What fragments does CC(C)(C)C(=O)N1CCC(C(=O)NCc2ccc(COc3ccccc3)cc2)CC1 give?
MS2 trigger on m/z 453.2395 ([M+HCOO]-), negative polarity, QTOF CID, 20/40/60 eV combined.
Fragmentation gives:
strong (>30%): 407.2345 313.1929 93.0351
weak (<5%): 118.0664
Ion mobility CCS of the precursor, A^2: 225.2
